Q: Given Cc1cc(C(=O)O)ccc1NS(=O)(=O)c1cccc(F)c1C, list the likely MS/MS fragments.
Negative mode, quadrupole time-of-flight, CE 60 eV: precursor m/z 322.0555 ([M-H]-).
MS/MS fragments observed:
| m/z | rel. int. | ion |
|---|---|---|
| 173.0062 | 31 |  |
| 154.9976 | 159 | C7H4FOS- |
| 149.0480 | 48 | C8H7NO2- |
| 141.9892 | 93 | C6H3FOS- |
| 127.0026 | 338 | C6H4FS- |
| 125.0413 | 59 |  |
| 121.9818 | 22 |  |
| 113.9934 | 29 | C5H3FS- |
| 109.0462 | 999 | C7H6F- |
| 108.0382 | 57 | C7H5F- |
| 106.0671 | 89 |  |
| 89.0399 | 686 | C7H5- |
CCS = 169.5
